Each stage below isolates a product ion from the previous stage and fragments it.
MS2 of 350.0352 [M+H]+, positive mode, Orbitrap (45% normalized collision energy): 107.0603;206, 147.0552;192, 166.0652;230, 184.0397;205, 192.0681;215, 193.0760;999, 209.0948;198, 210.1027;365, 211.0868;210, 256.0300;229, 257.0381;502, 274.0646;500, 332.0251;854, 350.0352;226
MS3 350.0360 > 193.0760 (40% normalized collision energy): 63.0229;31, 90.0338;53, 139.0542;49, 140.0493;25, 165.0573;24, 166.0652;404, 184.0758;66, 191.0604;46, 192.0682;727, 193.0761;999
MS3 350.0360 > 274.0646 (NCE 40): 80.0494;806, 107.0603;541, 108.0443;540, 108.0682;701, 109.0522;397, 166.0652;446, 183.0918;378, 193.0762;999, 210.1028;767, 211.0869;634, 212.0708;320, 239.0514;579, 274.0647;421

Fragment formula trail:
C15H13ClN3O3S+ -(C2H4ClNO3S)-> C13H9N2+
C15H13ClN3O3S+ -(C2HClO)-> C13H12N3O2S+
{"formula": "C15H12ClN3O3S", "smiles": "c1ccc2c(c1)C(Nc1cccc(NC(=O)CCl)c1)=NS2(=O)=O"}
